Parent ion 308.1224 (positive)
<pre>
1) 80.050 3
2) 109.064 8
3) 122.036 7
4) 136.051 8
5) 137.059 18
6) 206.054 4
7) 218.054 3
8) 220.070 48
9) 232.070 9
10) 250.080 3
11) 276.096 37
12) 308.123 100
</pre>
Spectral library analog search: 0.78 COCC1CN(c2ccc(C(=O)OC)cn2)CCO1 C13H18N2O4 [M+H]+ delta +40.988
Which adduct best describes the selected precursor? [M+H]+
Possible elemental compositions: C14H20ClF2NO2 (+0.2 ppm), C12H16F3N3O3 (+2.4 ppm), C9H21Cl2F2N5 (+3.0 ppm), C7H19F2N5O4S (+8.3 ppm), C11H18FN3O6 (-9.2 ppm); 38 CHNOPSFCl formulas within 10 ppm
Molecular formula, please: C12H16F3N3O3
Q: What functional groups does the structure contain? methoxy; morpholine; trifluoromethyl
Top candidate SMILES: c1cc(N2CCOC(COC)C2)nnc1OCC(F)(F)F
Instrument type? Bruker timsTOF Pro 2
Energy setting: 20/40/60 eV combined
Collision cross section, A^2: 162.9
